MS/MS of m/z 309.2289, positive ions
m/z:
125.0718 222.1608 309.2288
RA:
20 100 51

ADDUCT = [M+H]+
NEUTRAL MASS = 308.2212
FORMULA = C16H28N4O2
FRAGMENTS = 222.1608 C12H20N3O+; 125.0718 C6H9N2O+
SMILES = C1CN(CC2CCN(CC(O)Cn3cccn3)CC2)CCO1
INSTRUMENT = Bruker timsTOF Pro 2
COLLISION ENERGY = 20 eV
CCS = 177.1
